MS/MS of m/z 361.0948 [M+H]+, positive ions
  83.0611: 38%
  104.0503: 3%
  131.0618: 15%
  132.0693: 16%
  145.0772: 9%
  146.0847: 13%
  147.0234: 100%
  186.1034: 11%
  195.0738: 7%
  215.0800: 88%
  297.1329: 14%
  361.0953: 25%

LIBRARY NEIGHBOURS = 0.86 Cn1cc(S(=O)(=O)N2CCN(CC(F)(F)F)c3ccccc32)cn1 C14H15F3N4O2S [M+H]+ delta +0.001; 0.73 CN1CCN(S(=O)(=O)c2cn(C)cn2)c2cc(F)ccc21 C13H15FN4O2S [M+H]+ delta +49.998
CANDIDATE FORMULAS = C14H15F3N4O2S (+2.1 ppm), C17H14F2N4OS (+5.2 ppm), C24H12N2O2 (-6.5 ppm), C21H13FN2O3 (-9.7 ppm); 127 CHNOPSFCl formulas within 10 ppm
FORMULA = C14H15F3N4O2S
FRAGMENTS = 215.0800 C10H10F3N2+; 83.0611 C4H7N2+
SMILES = FC(F)(F)CN1CCN(S(=O)(=O)c2cn(C)cn2)c2ccccc21
INSTRUMENT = Bruker timsTOF Pro 2
COLLISION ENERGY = stepped 20/40/60 eV
CCS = 166.4
